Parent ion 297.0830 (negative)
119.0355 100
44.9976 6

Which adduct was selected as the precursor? [M+HCOO]-. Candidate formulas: C12H19Cl2F (+0.1 ppm), C9H16O8 (+1.1 ppm), C10H15ClF2N2O (+2.8 ppm), C10H12N4O4 (-4.2 ppm); 9 CHNOPSFCl formulas within 5 ppm. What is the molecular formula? C10H12N4O4. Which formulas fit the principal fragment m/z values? 119.0355 C4H7O4-. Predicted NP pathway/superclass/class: Carbohydrates; Nucleosides. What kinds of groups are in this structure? alcohol, imidazole, pyrimidine. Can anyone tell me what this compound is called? Nebularine. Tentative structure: OCC1OC(n2cnc3cncnc32)C(O)C1O. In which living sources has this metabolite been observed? Phellinus igniarius, Streptomyces yokosukanensis and others. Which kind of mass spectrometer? Orbitrap ID-X. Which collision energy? NCE 20%.
